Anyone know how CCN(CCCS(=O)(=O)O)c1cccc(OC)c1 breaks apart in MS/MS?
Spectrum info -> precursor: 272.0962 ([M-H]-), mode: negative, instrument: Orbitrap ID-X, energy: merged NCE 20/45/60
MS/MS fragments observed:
low [up to 5%] at m/z 150.0920 [C9H12NO-].
mid [5 to 30%] at m/z 80.9647 [HO3S-]; 93.9726 [CH2O3S-].
high [over 30%] at m/z 272.0953 [C12H18NO4S-]; 79.9569 [O3S-].
